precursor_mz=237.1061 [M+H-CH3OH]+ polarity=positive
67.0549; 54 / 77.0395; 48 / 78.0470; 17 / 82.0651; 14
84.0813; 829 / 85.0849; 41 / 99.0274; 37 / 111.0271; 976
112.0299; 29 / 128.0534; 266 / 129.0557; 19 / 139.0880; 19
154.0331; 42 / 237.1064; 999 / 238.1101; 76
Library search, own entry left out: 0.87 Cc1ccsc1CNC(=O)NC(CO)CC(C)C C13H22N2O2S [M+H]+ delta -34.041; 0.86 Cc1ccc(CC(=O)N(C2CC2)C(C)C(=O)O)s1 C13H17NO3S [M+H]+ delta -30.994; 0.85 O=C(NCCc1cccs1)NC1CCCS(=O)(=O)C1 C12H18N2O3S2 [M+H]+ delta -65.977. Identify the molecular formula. C13H20N2O2S. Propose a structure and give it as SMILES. COC1(CNC(=O)NCCc2ccsc2)CCC1. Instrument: Bruker timsTOF Pro 2. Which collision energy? stepped 20/40/60 eV. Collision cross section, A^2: 148.7.
